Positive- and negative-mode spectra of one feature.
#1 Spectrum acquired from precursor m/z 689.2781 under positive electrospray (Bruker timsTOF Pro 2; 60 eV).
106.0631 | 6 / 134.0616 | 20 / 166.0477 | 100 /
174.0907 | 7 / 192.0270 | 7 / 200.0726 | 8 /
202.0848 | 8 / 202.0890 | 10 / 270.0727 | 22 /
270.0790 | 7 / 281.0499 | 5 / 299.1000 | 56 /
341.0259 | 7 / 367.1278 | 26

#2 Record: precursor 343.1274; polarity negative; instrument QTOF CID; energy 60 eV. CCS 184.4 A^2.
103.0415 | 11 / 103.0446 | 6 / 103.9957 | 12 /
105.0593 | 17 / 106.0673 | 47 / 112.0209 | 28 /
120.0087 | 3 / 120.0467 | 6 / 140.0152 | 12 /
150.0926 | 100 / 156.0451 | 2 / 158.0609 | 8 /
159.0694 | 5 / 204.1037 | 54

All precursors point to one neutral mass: 344.1354 from 689.2781 as [2M+H]+; 344.1347 from 343.1274 as [M-H]-.
Best-fit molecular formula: C16H19F3N2O3. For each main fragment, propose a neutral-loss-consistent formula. from the [M-H]- precursor, 158.0609 C10H8NO-; 150.0926 C9H12NO-; 112.0209 C5H3FNO-; 103.9957 C3F2NO-; 103.0446 C4H6FNO-. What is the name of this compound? N-[3-(ethoxymethyl)phenyl]-5-oxo-1-(2,2,2-trifluoroethyl)pyrrolidine-3-carboxamide. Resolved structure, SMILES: CCOCc1cccc(NC(=O)C2CC(=O)N(CC(F)(F)F)C2)c1.
